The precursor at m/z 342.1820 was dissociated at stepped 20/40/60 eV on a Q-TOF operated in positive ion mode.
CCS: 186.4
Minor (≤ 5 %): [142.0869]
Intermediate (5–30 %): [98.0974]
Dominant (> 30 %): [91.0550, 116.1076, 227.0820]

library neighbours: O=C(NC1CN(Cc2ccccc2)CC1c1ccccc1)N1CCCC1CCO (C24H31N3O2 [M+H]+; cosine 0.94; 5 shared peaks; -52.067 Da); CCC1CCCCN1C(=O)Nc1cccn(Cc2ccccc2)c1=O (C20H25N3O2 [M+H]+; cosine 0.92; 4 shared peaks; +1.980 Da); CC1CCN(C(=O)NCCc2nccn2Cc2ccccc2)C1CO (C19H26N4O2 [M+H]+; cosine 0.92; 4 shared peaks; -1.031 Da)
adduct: [M+H]+
formula: C19H23N3O3
fragments: 227.0820 C13H11N2O2+, 116.1076 C6H14NO+, 91.0550 C7H7+
diagnostic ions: 91.0550 = benzyl/tropylium
smiles: CC1CN(C(=O)Nc2cccn(Cc3ccccc3)c2=O)CC(C)O1
